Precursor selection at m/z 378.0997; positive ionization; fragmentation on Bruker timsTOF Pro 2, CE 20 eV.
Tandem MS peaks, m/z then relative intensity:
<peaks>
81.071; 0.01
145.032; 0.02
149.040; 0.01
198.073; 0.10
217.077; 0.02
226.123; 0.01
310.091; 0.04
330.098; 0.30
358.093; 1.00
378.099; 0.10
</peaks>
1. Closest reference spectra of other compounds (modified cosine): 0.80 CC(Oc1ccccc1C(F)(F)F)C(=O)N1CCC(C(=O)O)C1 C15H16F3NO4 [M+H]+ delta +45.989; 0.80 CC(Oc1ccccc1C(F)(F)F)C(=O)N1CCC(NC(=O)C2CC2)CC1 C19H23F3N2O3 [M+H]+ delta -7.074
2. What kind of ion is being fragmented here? [M+H]+
3. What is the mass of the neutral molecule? 377.0909
4. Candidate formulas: C19H12FN5O3 (0.0 ppm), C16H18F3NO4S (+4.1 ppm), C12H17FN5O6P (+6.3 ppm), C11H17ClFN9OS (-6.7 ppm), C9H15F4N7O3S (+8.2 ppm); 125 CHNOPSFCl formulas within 10 ppm
5. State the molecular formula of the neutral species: C16H18F3NO4S
6. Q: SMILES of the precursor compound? CC(Oc1ccccc1C(F)(F)F)C(=O)N1CC(C2CS(=O)(=O)C2)C1
7. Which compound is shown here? 3-(1-{2-[2-(trifluoromethyl)phenoxy]propanoyl}azetidin-3-yl)-1lambda6-thietane-1,1-dione
